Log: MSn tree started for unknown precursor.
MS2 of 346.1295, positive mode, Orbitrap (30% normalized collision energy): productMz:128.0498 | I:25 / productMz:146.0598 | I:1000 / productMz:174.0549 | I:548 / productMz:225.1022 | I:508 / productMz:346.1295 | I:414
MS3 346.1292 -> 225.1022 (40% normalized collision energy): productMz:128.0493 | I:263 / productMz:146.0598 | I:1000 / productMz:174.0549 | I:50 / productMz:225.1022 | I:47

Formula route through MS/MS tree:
C19H16N5O2+ -(C5H3N3O)-> C14H13N2O+
{"adduct": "[M+H]+", "formula": "C19H15N5O2", "smiles": "N#Cc1nccnc1OC1CCN(C(=O)c2nccc3ccccc23)C1"}
